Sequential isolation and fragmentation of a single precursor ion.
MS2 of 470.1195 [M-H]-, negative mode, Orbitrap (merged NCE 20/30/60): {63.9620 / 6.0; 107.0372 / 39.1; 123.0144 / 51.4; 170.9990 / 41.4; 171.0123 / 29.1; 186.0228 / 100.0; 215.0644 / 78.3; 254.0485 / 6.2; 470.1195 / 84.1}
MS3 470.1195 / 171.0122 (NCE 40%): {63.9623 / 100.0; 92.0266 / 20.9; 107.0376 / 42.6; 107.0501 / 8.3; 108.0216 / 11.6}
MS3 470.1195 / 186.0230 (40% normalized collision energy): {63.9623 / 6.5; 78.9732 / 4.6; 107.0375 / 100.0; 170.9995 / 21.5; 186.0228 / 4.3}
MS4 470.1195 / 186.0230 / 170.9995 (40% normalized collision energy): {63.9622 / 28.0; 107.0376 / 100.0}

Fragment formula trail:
C23H24N3O4S2-, minus C16H17N3OS gives C7H7O3S-
C23H24N3O4S2-, minus C16H16N2OS gives C7H8NO3S-, minus CH3 gives C6H5NO3S-
FORMULA: C23H25N3O4S2
SMILES: COc1ccc(S(=O)(=O)NCCCC(=O)Nc2ccc(Sc3ccc(N)cc3)cc2)cc1
NAME: BI-6C9
